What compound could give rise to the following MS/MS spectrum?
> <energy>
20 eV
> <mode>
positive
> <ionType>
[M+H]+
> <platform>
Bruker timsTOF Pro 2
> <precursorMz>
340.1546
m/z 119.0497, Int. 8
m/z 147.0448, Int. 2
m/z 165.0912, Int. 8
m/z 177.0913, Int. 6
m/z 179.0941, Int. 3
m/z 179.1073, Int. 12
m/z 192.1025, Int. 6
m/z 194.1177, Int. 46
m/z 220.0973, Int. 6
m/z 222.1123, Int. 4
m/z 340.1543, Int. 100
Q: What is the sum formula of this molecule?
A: C20H21NO4
Q: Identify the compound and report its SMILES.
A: O1c2ccccc2CC1C(=O)N1CCc2cc(OC)c(OC)cc2C1
